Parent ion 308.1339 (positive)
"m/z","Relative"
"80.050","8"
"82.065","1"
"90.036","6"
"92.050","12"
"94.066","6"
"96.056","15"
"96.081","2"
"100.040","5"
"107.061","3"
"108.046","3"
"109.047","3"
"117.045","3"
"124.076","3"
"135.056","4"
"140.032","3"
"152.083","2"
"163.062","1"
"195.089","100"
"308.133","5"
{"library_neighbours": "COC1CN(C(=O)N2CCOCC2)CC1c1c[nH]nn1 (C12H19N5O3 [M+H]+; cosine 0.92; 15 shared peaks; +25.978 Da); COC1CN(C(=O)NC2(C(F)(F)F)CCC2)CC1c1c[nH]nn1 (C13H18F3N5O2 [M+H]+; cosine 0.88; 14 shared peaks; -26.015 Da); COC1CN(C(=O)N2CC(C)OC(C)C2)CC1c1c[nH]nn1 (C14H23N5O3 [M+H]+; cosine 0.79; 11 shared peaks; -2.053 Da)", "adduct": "[M+H]+", "neutral_mass": "307.1256", "formula": "C11H16F3N5O2", "fragments": "195.089 C8H11N4O2+, 100.040 C4H6NO2+, 96.056 C4H6N3+", "groups": "methoxy, urea, pyrrolidine, trifluoromethyl", "smiles": "n1nc(C2CN(C(=O)N(C)CC(F)(F)F)CC2OC)c[nH]1", "instrument": "Bruker timsTOF Pro 2", "collision_energy": "20/40/60 eV combined", "ccs": "160.2"}
